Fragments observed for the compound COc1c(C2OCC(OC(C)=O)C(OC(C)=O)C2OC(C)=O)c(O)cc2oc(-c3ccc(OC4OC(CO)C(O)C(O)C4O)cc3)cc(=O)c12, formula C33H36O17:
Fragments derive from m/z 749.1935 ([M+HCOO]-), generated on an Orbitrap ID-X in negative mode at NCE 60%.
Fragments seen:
Intense, above 30% of base peak: m/z 59.0134 [C2H3O2-],117.0342 [C8H5O-],292.0362 [C17H8O5-],307.0594 [C18H11O5-],337.0697 [C19H13O6-]
Moderate, 5-30%: m/z 283.0596 [C16H11O5-],293.0442 [C17H9O5-],295.0597 [C17H11O5-],321.0385 [C18H9O6-],334.0462 [C19H10O6-],346.0457 [C20H10O6-],397.0914 [C21H17O8-]
